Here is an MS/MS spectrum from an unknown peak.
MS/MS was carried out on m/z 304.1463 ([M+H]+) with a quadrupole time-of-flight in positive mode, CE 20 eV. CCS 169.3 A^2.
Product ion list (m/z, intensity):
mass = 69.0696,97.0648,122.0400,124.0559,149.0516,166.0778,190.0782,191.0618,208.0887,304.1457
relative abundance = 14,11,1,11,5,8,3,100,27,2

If [M+H]+ is correct, the neutral compound is 304.1463 - 1.0073 = 303.1390 Da.
Filtering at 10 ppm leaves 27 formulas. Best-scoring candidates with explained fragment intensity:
C16H18FN3O2 +2.4 ppm, 100%
C9H15F2N9O +7.5 ppm, 100%
C11H21N5O3S +8.3 ppm, 100%
The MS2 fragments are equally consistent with C16H18FN3O2 and with C9H15F2N9O; C16H18FN3O2 is the formula (+2.4 ppm, RDBE 9).
Formulas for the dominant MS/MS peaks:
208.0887 C10H11FN3O+, loss of C6H8O
191.0618 C10H8FN2O+, loss of C6H11NO
166.0778 C8H9FN3+, loss of C8H10O2
149.0516 C8H6FN2+, loss of C8H13NO2
124.0559 C7H7FN+, loss of C9H12N2O2
97.0648 C6H9O+, loss of C10H10FN3O
69.0696 C5H9+, loss of C11H10FN3O2
Observed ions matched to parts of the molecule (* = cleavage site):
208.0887 *NC(c1noc(C)n1)c1ccccc1F
191.0618 *C(c1noc(C)n1)c1ccccc1F
124.0559 *NC(*)c1ccccc1F
97.0648 *C(=O)C1CCCC1
Final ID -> Cc1nc(C(NC(=O)C2CCCC2)c2ccccc2F)no1 | C16H18FN3O2
